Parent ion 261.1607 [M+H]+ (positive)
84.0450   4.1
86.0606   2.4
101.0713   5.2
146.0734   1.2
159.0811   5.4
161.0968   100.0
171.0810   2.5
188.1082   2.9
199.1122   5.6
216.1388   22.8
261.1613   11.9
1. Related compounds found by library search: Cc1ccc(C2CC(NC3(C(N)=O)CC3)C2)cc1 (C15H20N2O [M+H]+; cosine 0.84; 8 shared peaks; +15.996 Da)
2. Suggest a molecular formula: C15H20N2O2
3. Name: 1-[(5-methoxy-1,2,3,4-tetrahydronaphthalen-2-yl)amino]cyclopropane-1-carboxamide
4. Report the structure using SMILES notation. COc1cccc2c1CCC(NC1(C(N)=O)CC1)C2
5. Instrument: Bruker timsTOF Pro 2
6. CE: 20 eV
